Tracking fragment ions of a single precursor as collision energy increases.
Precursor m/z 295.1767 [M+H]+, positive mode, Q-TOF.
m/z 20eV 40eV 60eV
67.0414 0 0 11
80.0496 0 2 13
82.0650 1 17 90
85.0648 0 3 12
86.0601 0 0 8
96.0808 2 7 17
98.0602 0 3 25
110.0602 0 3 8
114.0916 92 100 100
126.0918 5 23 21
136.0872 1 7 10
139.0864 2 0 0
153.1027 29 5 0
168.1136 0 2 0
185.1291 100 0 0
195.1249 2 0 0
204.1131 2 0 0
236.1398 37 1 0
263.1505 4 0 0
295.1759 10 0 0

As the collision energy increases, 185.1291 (C9H17N2O2+) gives way to 114.0916 (C6H12NO+) as the dominant ion.
FORMULA: C14H22N4O3
SMILES: CNC(=O)C1(COC)CCCN1Cc1noc(C2CC2)n1
